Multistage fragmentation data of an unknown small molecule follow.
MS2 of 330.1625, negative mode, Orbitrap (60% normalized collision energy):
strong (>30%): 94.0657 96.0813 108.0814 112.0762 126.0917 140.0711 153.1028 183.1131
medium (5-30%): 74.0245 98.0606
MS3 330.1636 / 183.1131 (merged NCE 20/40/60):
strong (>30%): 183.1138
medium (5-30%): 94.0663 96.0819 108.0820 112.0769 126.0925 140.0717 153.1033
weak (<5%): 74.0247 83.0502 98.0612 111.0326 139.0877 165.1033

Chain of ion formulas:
C15H22F2N3O3-, minus C6H7F2NO gives C9H15N2O2-
ADDUCT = [M-H]-
FORMULA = C15H23F2N3O3
NAME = rac-(3aR,7aR)-N2-(3,3-difluorocyclopentyl)-N7a-methyl-octahydropyrano[3,4-c]pyrrole-2,7a-dicarboxamide
SMILES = CNC(=O)C12CCOCC1CN(C(=O)NC1CCC(F)(F)C1)C2
